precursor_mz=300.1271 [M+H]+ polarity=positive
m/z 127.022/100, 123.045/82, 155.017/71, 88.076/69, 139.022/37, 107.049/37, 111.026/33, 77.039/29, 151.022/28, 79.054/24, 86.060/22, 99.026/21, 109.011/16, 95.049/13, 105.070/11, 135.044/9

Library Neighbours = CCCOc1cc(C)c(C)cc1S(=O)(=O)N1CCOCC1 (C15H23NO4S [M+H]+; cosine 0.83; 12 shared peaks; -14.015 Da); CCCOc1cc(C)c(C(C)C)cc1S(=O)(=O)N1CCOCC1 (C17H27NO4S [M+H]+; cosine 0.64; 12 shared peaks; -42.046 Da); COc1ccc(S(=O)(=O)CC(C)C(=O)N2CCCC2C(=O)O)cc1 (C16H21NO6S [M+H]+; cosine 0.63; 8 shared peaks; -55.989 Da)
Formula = C14H21NO4S
Smiles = O=S(=O)(c1cc(C)ccc1OCCC)N1CCOCC1
Instrument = Bruker timsTOF Pro 2
Collision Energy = 40 eV
Ccs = 161.7
